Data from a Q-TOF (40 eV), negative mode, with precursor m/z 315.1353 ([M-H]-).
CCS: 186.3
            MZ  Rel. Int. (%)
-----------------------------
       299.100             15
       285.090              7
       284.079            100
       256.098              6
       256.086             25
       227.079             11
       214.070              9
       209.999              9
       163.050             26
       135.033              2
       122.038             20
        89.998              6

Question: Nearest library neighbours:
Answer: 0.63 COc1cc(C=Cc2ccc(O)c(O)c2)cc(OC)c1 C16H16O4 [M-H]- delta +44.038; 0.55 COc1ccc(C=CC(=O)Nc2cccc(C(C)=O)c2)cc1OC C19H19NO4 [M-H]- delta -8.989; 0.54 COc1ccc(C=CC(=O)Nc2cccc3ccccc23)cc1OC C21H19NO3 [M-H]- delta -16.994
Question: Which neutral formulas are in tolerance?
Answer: C17H20N2O4 (+0.9 ppm), C14H27ClF2OS (-4.3 ppm), C11H22F2N2O6 (-6.4 ppm), C15H17FN6O (-7.0 ppm), C12H26F2N2OS2 (-9.1 ppm); 47 CHNOPSFCl formulas within 10 ppm
Question: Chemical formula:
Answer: C17H20N2O4
Question: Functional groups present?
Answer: ester, methoxy, benzene ring, pyridine
Question: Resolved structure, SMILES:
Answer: CCOC(=O)c1ccc(NCc2ccc(OC)c(OC)c2)cn1
